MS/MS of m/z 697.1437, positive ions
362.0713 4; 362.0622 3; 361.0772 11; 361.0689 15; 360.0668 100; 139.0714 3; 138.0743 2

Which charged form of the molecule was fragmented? [2M+Na]+. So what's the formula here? C16H16FNO4S. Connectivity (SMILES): Cc1ccc(S(=O)(=O)NC(Cc2ccc(F)cc2)C(=O)O)cc1. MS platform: Bruker timsTOF Pro 2. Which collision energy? stepped 20/40/60 eV. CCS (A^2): 249.8.
